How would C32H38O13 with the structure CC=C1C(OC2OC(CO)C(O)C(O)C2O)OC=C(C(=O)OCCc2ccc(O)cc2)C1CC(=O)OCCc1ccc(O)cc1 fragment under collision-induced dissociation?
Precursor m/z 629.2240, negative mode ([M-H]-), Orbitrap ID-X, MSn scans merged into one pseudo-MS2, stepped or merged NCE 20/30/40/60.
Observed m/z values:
87.0086:100[C3H3O3-] 139.0400:91[C7H7O3-] 68.9981:67[C3HO2-] 95.0502:30[C6H7O-] 397.1273:22[C22H21O7-] 93.0345:20[C6H5O-] 69.0343:14[C4H5O-] 139.0036:13[C6H3O4-]
